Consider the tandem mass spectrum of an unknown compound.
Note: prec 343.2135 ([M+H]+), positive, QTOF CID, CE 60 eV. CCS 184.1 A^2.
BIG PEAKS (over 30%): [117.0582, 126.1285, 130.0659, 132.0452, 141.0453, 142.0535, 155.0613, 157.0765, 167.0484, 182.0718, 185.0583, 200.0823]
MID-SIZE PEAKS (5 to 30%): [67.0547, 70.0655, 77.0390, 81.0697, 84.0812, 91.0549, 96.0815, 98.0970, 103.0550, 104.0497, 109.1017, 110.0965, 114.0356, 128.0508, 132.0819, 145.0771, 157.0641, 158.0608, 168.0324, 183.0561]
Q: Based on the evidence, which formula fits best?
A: C19H26N4O2
Q: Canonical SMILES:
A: Cn1cc(-c2ccccc2)c(NC(=O)N2CCC(O)CC(C)(C)C2)n1
